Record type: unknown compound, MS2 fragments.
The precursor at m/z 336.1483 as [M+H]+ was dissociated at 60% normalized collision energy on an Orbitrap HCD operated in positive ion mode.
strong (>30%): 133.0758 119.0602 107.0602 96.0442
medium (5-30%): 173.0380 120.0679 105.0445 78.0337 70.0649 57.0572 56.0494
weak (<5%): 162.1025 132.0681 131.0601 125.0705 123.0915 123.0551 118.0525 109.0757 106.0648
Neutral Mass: 335.1416
Formula: C15H21N5O2S
Groups: sulfonamide; pyridine; pyrazole
Smiles: Cc1nn(C)c(C)c1S(=O)(=O)N(C)C1CN(c2ccccn2)C1
